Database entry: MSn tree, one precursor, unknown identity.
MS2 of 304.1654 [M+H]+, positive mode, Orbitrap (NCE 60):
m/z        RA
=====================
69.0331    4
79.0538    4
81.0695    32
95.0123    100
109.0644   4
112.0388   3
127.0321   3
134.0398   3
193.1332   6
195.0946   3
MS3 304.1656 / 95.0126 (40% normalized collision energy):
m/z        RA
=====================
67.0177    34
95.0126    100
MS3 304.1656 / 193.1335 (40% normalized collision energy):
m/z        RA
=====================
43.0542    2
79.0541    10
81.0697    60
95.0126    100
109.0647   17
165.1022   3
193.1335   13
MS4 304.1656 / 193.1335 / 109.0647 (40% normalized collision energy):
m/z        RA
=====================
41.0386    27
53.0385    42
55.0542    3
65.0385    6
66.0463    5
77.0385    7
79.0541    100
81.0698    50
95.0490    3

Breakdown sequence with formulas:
C16H22N3O3+, minus C11H19N3O gives C5H3O2+
C16H22N3O3+, minus C5H5NO2 gives C11H17N2O+, minus C4H8N2 gives C7H9O+
Formula: C16H21N3O3
Smiles: CC(C)c1noc(C2(NC(=O)c3ccoc3)CCCCC2)n1
Name: N-{1-[3-(PROPAN-2-YL)-1,2,4-OXADIAZOL-5-YL]CYCLOHEXYL}FURAN-3-CARBOXAMIDE
